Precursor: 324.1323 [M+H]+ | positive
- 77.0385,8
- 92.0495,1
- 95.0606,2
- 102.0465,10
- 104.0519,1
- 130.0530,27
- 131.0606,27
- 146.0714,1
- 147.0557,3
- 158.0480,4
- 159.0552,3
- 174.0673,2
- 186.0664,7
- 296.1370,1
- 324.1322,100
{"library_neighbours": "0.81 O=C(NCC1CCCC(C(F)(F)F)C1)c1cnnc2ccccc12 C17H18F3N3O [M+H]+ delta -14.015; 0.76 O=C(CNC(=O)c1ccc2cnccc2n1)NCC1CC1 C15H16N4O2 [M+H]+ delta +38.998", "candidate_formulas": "C11H22FN5OS2 (+0.1 ppm), C12H22ClN3O5 (+0.7 ppm), C16H16F3N3O (+1.5 ppm), C19H15F2N3 (+5.0 ppm), C16H22ClN3S (+8.4 ppm); 42 CHNOPSFCl formulas within 10 ppm", "formula": "C16H16F3N3O", "fragments": "186.0664 C10H8N3O+; 158.0480 C9H6N2O+; 131.0606 C8H7N2+; 130.0530 C8H6N2+; 77.0385 C6H5+", "diagnostic_ions": "77.0385 = phenyl", "groups": "amide; benzene ring; trifluoromethyl", "smiles": "O=C(NCC1(C(F)(F)F)CCCC1)c1cnnc2ccccc12", "instrument": "Bruker timsTOF Pro 2", "collision_energy": "20/40/60 eV combined", "ccs": "172.9"}
